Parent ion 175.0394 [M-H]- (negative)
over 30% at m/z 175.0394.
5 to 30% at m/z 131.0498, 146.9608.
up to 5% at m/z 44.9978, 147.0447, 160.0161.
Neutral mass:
176.0473
Elemental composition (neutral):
C10H8O3
Unsaturation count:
7
Classification:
Phenylpropanoids and polyketides > Coumarins and derivatives > Hydroxycoumarins
Structure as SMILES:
Cc1cc(=O)oc2ccc(O)cc12
State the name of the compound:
6-Hydroxy-4-methylcoumarin
Instrument:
Orbitrap ID-X
Collision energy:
NCE 20%
